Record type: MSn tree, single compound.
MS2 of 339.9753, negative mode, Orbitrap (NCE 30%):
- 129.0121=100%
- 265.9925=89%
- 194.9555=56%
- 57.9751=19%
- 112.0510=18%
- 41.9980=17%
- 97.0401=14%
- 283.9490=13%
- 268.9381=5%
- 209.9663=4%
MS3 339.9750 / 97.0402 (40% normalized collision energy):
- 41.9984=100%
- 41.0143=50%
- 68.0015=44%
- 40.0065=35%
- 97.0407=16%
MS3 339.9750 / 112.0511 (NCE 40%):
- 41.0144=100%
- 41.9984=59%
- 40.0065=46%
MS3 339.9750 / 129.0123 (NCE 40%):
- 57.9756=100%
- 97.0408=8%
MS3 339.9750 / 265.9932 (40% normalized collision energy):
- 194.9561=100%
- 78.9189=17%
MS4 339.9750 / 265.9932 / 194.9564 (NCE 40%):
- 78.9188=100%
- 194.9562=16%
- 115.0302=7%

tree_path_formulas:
C12H11BrN3O2S-, minus C8H6BrNOS gives C4H5N2O-
C12H11BrN3O2S-, minus C8H6BrNO gives C4H5N2OS-
Question: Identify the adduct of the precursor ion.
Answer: [M-H]-
Question: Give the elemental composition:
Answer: C12H12BrN3O2S
Question: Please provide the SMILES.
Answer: CCc1nnc(SCC(=O)Nc2cccc(Br)c2)o1
